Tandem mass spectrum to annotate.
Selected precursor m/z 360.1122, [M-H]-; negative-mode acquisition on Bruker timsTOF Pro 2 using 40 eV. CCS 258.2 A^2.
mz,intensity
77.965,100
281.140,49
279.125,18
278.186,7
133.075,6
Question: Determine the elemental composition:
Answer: C16H19N5O3S
Question: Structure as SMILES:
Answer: Cn1cc(C2CC2C(=O)Nc2ccc3c(c2)N(S(N)(=O)=O)CC3)cn1
Question: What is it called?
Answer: 2-(1-methyl-1H-pyrazol-4-yl)-N-(1-sulfamoyl-2,3-dihydro-1H-indol-6-yl)cyclopropane-1-carboxamide
